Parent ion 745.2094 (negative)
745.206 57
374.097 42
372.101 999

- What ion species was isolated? [2M-H]-
- Determine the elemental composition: C20H20ClNO4
- Which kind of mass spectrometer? Bruker timsTOF Pro 2
- CE: 20 eV
- Collision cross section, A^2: 260.7
